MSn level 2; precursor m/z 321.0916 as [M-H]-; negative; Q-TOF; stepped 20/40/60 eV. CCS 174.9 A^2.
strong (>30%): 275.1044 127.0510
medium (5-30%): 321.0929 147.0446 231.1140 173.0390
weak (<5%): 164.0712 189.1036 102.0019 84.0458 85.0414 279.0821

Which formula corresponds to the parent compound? C15H18N2O4S. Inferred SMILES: CC(=O)N1CSCC1C(=O)NC(CC(=O)O)c1ccccc1. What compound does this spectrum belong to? 3-[(3-acetyl-1,3-thiazolidin-4-yl)formamido]-3-phenylpropanoic acid.
